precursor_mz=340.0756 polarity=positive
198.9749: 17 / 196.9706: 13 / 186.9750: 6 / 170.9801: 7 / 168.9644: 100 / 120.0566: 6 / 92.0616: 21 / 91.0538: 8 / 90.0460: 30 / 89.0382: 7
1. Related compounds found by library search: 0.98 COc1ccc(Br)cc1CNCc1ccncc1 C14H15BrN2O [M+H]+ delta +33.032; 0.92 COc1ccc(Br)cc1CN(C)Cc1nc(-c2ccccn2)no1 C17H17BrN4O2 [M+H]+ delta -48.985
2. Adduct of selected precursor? [M+H]+
3. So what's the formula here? C13H18BrN5O
4. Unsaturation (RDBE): 7
5. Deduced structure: CCCCn1nnc(NCc2cc(Br)ccc2OC)n1
6. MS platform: Orbitrap ID-X
7. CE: NCE 60%
